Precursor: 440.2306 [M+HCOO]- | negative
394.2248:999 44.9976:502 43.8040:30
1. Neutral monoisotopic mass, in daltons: 395.2321
2. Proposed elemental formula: C22H29N5O2
3. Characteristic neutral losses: CH2O2 (formic acid from the adduct) to 394.2248
4. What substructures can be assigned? amide; methoxy; benzene ring; piperidine; pyrimidine
5. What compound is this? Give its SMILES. COc1cccc(NC(=O)CCC2CCN(c3cc(NC4CC4)ncn3)CC2)c1
6. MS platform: Orbitrap ID-X
7. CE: NCE 20
